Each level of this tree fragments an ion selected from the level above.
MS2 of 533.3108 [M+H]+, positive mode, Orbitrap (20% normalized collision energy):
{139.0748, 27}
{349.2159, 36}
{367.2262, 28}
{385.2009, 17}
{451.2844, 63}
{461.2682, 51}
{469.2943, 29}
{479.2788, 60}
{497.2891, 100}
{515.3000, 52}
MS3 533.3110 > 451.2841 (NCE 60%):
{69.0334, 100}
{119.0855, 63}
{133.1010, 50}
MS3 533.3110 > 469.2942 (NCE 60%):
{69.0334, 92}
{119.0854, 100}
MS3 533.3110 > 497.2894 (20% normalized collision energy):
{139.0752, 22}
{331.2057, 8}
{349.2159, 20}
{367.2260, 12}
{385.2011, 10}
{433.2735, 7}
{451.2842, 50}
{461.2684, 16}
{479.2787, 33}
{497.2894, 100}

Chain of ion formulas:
C30H45O8+ -(CH6O4)-> C29H39O4+
C30H45O8+ -(CH4O3)-> C29H41O5+
C30H45O8+ -(H4O2)-> C30H41O6+
Formula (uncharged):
C30H44O8
Q: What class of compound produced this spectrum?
Prenol lipids
NP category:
Terpenoids / Triterpenoids
Can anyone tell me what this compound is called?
Ganoderic Acid G
Give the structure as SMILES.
CC(CC(=O)CC(C)C1CC(=O)C2(C)C3=C(C(=O)C(O)C12C)C1(C)CCC(O)C(C)(C)C1CC3O)C(=O)O
Source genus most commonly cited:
Ganoderma
